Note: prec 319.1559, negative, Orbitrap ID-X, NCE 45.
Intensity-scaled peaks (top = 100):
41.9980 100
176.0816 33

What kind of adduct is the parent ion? [M-H]-
Which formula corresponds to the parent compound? C19H20N4O
Formula, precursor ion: C19H19N4O-
Key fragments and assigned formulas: 41.9980 CNO-
Which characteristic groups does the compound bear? amide; benzene ring; indole; pyrimidine
Best-matching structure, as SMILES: O=C(NCCc1c[nH]c2ccccc12)c1ncnc2c1CCCC2
